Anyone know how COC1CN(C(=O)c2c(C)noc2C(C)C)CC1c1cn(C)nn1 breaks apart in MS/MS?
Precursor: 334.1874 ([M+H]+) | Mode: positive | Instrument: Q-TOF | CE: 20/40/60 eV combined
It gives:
82.0293	95	C4H4NO+
126.0916	35	C7H12NO+
152.0710	999	C8H10NO2+
183.1244	58	C8H15N4O+
209.1037	308	C9H13N4O2+
334.1874	374	C16H24N5O3+
Collision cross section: 179.3
